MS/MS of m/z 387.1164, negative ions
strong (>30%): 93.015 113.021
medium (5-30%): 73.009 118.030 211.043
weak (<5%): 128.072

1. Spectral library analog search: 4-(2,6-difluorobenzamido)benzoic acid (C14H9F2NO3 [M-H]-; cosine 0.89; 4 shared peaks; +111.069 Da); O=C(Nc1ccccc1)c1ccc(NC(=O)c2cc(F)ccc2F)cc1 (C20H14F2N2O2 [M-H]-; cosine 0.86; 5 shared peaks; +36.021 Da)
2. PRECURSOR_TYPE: [M-H]-
3. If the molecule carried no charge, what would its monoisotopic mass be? 388.1235
4. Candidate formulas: C20H18F2N2O4 (+0.5 ppm), C13H15F3N8O3 (+4.5 ppm), C11H22ClFN6O6 (-9.4 ppm); 148 CHNOPSFCl formulas within 10 ppm
5. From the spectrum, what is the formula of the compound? C20H18F2N2O4
6. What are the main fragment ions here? 118.030 C7H4NO-, 113.021 C6H3F2-, 93.015 C6H2F-
7. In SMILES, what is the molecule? O=C(Nc1ccc(C(=O)N2CCC(C(=O)O)CC2)cc1)c1cc(F)ccc1F
8. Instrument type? Bruker timsTOF Pro 2
9. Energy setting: 60 eV
10. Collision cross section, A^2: 200.5
